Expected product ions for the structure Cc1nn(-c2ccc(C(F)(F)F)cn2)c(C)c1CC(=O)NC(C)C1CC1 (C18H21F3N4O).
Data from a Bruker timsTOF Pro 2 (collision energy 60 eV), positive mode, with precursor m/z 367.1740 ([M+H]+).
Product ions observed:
144.069 : 12; 146.022 : 76; 168.069 : 13; 184.088 : 9; 187.048 : 23; 199.048 : 28; 212.058 : 10; 213.064 : 91; 227.080 : 35; 237.064 : 46; 238.063 : 20; 254.090 : 100
CCS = 192.3
